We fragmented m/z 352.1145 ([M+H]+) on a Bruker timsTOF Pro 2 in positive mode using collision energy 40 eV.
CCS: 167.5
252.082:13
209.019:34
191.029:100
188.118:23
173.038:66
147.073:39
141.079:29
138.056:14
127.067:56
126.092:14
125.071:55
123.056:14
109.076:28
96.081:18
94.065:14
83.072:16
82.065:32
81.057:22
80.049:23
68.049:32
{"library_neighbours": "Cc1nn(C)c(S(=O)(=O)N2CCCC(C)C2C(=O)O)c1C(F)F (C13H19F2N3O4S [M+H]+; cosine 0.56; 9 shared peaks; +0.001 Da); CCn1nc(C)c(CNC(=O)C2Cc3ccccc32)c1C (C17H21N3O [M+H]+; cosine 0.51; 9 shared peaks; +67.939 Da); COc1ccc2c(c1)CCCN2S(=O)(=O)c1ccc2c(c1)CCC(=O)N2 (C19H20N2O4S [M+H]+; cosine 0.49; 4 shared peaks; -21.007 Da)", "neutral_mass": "351.1064", "candidate_formulas": "C13H19F2N3O4S (+2.3 ppm), C17H22NO3PS (+4.1 ppm), C21H18FNOS (-6.0 ppm), C27H13N (+6.9 ppm); 94 CHNOPSFCl formulas within 10 ppm", "formula": "C13H19F2N3O4S", "fragments": "173.038 C6H9N2O2S+; 147.073 C6H9F2N2+; 127.067 C6H8FN2+", "smiles": "Cc1nn(C)c(S(=O)(=O)N2CCCC(CC(=O)O)C2)c1C(F)F", "name": "2-(1-{[4-(difluoromethyl)-1,3-dimethyl-1H-pyrazol-5-yl]sulfonyl}piperidin-3-yl)acetic acid"}
